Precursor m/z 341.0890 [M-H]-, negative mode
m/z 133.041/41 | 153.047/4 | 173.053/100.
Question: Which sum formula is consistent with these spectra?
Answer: C14H16F2N4O2S
Question: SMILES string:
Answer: CC(CNC(=O)Nc1cccc(OCC(F)F)n1)c1nccs1
Question: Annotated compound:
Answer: 1-[6-(2,2-difluoroethoxy)pyridin-2-yl]-3-[2-(1,3-thiazol-2-yl)propyl]urea
Question: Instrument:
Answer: Bruker timsTOF Pro 2
Question: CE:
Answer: 20 eV
Question: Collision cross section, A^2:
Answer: 180.4
